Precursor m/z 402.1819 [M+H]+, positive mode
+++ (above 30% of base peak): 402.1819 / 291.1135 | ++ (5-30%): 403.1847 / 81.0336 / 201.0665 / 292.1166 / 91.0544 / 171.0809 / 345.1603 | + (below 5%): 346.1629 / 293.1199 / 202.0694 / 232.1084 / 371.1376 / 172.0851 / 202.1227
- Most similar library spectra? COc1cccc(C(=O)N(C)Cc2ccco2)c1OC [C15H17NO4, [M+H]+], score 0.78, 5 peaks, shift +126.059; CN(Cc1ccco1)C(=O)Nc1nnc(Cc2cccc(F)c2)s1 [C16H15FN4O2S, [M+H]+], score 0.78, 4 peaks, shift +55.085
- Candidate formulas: C12H26F2N7O4P (-1.4 ppm), C24H23N3O3 (+1.7 ppm), C16H33ClFN3OS2 (+2.2 ppm), C12H20F5N9O (+8.8 ppm), C13H29Cl2N7O3 (+9.3 ppm); 101 CHNOPSFCl formulas within 10 ppm
- Give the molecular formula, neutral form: C24H23N3O3
- Assign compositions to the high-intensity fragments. 291.1135 C18H15N2O2+; 201.0665 C11H9N2O2+; 91.0544 C7H7+; 81.0336 C5H5O+
- Groups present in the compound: amide, methoxy, benzene ring, furan, pyrazole
- Which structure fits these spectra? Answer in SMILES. COc1ccc(-c2nn(Cc3ccccc3)cc2C(=O)N(C)Cc2ccco2)cc1
- Instrument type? Bruker timsTOF Pro 2
- Energy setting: 20 eV
- Collision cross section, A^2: 199.9
